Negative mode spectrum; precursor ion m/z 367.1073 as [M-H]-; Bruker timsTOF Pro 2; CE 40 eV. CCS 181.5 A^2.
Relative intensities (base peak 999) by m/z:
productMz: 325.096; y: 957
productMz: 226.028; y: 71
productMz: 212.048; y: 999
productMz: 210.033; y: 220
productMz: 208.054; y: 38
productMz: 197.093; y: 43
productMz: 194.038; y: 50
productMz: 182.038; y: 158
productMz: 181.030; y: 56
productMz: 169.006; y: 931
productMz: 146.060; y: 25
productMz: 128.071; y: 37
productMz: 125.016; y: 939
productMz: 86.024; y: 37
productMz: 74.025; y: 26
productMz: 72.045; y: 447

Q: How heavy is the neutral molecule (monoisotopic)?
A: 368.1139
Q: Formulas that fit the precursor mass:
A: C17H21ClN2O5 (+1.8 ppm), C12H21FN4O6S (-5.5 ppm), C17H21ClF4O2 (-5.6 ppm), C10H15F3N8O4 (-6.1 ppm), C16H22ClN4O2P (-6.3 ppm); 118 CHNOPSFCl formulas within 10 ppm
Q: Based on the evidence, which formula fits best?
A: C17H21ClN2O5
Q: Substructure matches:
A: carboxylic acid; amide; benzene ring; morpholine; aryl chloride
Q: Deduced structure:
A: CC(=O)N(CC(=O)O)CC1CN(C(=O)c2ccc(Cl)c(C)c2)CCO1
